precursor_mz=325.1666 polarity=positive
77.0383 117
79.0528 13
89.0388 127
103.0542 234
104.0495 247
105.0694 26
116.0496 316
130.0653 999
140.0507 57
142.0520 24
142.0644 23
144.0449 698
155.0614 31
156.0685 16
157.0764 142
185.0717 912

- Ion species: [M+H]+
- What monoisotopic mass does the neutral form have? 324.1586
- Candidate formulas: C18H20N4O2 (+2.2 ppm), C10H21F5N4O2 (+2.6 ppm), C13H18F2N8 (-9.0 ppm); 34 CHNOPSFCl formulas within 10 ppm
- So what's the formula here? C18H20N4O2
- Give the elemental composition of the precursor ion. C18H21N4O2+
- Which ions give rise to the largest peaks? 185.0717 C11H9N2O+, 157.0764 C10H9N2+, 104.0495 C7H6N+
- Any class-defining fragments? 77.0383 = phenyl
- Structure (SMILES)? Cc1[nH]c(-c2ccccc2)nc1C(=O)N1CCN2C(=O)CCC2C1
- Instrument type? Bruker timsTOF Pro 2
- Energy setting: 60 eV
- CCS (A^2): 174.8
